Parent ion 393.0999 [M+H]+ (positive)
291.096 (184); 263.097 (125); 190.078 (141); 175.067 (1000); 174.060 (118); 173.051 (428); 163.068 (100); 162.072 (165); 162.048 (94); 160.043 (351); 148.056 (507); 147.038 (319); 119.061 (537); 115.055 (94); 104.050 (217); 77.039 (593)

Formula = C20H13FN4O4
Precursor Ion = C20H14FN4O4+
Fragments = 162.072 C10H9FN+, 162.048 C8H5FN3+, 148.056 C9H7FN+, 77.039 C6H5+
Smiles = O=C1CCC2(C(=O)O)N1c1cc(F)ccc1-c1nc(=O)c(-c3ccccc3)nn12
Instrument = Bruker timsTOF Pro 2
Collision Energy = 60 eV
Ccs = 186.3
